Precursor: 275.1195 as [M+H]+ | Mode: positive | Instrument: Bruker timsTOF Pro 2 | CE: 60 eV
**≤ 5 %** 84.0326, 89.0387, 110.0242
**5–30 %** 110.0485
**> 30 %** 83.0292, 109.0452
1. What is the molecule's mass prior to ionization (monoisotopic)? 274.1118
2. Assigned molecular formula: C15H15FN2O2
3. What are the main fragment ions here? 109.0452 C7H6F+, 89.0387 C7H5+
4. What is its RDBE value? 9
5. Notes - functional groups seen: amide, benzene ring, aryl fluoride
6. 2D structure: Cc1cc(C(=O)N(Cc2ccccc2F)C2CC2)no1
